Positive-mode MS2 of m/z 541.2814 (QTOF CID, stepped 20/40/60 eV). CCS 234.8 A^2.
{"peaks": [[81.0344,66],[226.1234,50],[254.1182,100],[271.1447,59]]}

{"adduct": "[2M+H]+", "formula": "C16H18N2O2", "fragments": "271.1447 C16H19N2O2+; 254.1182 C16H16NO2+; 81.0344 C5H5O+", "groups": "amide; primary amine; benzene ring; furan", "smiles": "CC1c2ccccc2CCN1C(=O)c1ccc(CN)o1"}
